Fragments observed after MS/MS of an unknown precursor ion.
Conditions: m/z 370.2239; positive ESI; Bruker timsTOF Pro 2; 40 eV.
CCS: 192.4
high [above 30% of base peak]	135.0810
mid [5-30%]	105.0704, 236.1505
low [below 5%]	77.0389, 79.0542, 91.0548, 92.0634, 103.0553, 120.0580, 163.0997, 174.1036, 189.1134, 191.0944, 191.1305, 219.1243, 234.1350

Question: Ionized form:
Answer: [M+H]+
Question: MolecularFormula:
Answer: C20H27N5O2
Question: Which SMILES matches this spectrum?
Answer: COc1cc(CNC2CCN(c3nc(C(N)=O)nc(C)c3C)C2)ccc1C
